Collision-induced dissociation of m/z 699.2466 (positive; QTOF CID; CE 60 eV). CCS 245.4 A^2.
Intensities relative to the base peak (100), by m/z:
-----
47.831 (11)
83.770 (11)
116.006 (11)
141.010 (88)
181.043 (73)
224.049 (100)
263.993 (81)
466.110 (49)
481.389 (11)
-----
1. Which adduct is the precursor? [2M+H]+
2. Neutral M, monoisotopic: 349.1193
3. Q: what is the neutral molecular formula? C17H20ClN3O3
4. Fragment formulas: 181.043 C10H10ClO+; 141.010 C7H6ClO+
5. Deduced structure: C1(Oc2ccccc2Cl)CCN(C(=O)Nc2c(C)noc2CC)C1
